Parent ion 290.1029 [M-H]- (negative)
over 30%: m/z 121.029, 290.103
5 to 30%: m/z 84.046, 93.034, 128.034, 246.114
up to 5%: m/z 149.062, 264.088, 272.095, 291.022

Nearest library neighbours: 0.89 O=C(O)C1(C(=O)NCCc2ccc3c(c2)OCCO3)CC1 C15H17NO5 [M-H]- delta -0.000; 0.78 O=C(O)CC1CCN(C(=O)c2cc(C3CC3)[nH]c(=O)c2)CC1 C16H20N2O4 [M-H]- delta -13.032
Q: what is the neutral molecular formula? C15H17NO5
Which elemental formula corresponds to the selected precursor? C15H16NO5-
Note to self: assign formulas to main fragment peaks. 246.114 C14H16NO3-, 149.062 C9H9O2-, 128.034 C5H6NO3-, 121.029 C7H5O2-, 93.034 C6H5O-, 84.046 C4H6NO-
Name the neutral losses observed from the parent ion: CO2 (carbon dioxide) to 246.114
Anyone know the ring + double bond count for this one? 8
Structure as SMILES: O=C(O)C1CC1C(=O)NCCc1ccc2c(c1)OCCO2
Instrument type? Bruker timsTOF Pro 2
Energy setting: stepped 20/40/60 eV
CCS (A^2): 179.2
